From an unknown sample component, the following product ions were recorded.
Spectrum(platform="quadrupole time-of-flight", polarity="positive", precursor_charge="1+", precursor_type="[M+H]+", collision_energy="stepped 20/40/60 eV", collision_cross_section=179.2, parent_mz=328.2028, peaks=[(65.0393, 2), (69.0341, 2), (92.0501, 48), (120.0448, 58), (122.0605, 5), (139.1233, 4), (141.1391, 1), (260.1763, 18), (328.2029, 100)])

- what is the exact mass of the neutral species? 327.1947
- formula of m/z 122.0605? C7H8NO+
- Based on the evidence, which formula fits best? C19H25N3O2
- Total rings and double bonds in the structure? 9
- Proposed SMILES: Cc1ncccc1C(=O)N1CCC2CN(C(=O)C3CC3)CC2CC1
